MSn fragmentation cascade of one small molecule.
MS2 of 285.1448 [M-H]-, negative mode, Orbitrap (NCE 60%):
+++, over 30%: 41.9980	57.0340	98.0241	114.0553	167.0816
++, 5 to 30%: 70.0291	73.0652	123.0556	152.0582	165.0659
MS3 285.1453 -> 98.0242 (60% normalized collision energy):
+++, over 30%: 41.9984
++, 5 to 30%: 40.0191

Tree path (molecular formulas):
C13H21N2O5- -(C9H17NO3)-> C4H4NO2-
Q: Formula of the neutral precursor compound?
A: C13H22N2O5
Q: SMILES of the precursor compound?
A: CC(NC(=O)OC(C)(C)C)C(=O)N1CCCC1C(=O)O
Q: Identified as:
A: Boc-ala-pro-oh
